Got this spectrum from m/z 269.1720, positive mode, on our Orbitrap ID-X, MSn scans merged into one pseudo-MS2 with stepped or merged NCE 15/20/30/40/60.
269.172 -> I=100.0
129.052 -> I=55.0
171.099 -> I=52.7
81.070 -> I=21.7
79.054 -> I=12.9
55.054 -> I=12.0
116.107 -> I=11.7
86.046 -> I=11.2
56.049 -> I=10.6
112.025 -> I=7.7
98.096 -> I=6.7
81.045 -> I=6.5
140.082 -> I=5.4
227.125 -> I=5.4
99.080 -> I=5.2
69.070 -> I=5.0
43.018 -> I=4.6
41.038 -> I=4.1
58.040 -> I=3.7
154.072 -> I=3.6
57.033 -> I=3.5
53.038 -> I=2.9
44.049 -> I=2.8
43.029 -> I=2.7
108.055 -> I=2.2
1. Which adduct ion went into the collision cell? [M+H]+
2. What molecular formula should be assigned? C11H20N6O2
3. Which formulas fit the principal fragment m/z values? 171.099 C5H11N6O+; 129.052 C2H5N6O+; 81.070 C6H9+; 79.054 C6H7+; 55.054 C4H7+
4. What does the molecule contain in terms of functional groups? urea
5. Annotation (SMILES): n1c(NC(=O)NC2CCOC2CC)nnn1C(C)C
